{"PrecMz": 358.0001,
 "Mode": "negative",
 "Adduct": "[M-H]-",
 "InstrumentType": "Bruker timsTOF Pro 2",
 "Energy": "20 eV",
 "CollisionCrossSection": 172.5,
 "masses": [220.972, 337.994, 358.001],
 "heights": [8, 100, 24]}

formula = C16H11BrFN3O
rdbe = 12
smiles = O=C(Nc1ccccc1F)c1[nH]nc(-c2ccccc2)c1Br
